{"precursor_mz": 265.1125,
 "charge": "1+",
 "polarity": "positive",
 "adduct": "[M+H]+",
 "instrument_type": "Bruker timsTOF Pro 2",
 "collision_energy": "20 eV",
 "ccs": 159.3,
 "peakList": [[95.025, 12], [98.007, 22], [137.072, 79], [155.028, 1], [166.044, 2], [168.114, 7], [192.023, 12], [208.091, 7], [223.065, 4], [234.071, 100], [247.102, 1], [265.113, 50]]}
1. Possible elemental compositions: C12H16N4OS (+2.8 ppm), C17H13FN2 (-4.0 ppm), C8H16N4O6 (-6.7 ppm); 21 CHNOPSFCl formulas within 10 ppm
2. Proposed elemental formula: C12H16N4OS
3. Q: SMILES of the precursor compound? CC(C)n1ccc(C(=O)N(C)Cc2cscn2)n1
